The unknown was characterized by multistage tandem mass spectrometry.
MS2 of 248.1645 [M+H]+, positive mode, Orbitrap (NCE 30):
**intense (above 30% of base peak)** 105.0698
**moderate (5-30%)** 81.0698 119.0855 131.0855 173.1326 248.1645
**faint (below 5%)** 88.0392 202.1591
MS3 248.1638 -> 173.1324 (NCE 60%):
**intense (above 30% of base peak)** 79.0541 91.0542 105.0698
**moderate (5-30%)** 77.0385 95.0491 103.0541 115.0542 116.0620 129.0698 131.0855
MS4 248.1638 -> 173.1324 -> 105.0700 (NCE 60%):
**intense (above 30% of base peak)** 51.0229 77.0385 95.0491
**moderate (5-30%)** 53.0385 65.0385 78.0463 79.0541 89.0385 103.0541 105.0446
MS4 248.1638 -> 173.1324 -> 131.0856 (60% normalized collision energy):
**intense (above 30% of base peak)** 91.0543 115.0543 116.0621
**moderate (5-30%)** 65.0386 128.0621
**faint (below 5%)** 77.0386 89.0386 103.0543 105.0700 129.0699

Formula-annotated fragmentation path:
C15H22NO2+ -(C2H5NO2)-> C13H17+ -(C5H8)-> C8H9+
C15H22NO2+ -(C2H5NO2)-> C13H17+ -(C3H6)-> C10H11+
FORMULA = C15H21NO2
SMILES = Cc1ccc(C2C(C)CCCN2CC(=O)O)cc1
